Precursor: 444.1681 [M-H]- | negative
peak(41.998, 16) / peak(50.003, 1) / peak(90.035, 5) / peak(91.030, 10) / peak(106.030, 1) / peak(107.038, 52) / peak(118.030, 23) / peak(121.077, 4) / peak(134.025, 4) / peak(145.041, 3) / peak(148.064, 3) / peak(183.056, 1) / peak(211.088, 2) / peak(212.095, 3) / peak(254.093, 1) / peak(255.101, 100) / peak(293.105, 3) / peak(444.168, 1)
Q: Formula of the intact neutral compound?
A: C24H23N5O4
Q: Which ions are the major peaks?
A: 118.030 C7H4NO-, 107.038 C6H5NO-, 41.998 CNO-
Q: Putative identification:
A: N-(4-{[5-(4-methoxyphenyl)-1,3,4-oxadiazol-2-yl]methoxy}phenyl)-4,5,6,7-tetrahydro-1H-indazole-3-carboxamide
Q: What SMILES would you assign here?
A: COc1ccc(-c2nnc(COc3ccc(NC(=O)c4n[nH]c5c4CCCC5)cc3)o2)cc1
Q: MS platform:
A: Orbitrap ID-X, MSn scans merged into one pseudo-MS2
Q: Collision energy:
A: NCE 20/30/40/60 merged
